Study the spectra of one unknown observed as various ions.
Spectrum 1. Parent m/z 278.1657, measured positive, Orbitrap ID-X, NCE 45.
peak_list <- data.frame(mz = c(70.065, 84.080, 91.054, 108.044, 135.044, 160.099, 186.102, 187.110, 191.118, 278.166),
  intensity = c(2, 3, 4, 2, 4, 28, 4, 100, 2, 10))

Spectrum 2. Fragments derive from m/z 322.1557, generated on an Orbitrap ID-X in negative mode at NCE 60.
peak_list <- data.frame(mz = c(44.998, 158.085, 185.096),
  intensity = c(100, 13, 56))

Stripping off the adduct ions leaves 277.1584 from 278.1657 as [M+H]+; 277.1575 from 322.1557 as [M+HCOO]-.
Q: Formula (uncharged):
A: C18H19N3
Q: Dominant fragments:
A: from the [M+HCOO]- precursor, 158.085 C10H10N2-
Q: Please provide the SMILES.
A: Cc1nc(-c2cccc(NCc3ccccc3)c2)[nH]c1C
